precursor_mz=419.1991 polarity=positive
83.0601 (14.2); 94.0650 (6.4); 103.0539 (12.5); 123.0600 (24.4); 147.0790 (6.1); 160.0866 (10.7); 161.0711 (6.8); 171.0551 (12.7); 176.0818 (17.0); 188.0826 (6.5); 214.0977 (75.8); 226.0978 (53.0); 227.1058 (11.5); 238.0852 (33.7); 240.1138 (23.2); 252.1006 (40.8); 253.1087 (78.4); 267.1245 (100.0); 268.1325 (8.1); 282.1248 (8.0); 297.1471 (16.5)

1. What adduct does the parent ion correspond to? [M+H]+
2. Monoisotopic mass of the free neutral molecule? 418.1917
3. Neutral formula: C23H23FN6O
4. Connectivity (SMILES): COc1nc(-c2cc(C)c(NC(C)c3ccc(F)cc3)nn2)ccc1-n1cnc(C)c1
5. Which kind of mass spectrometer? Orbitrap ID-X
6. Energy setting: 60% (normalized)
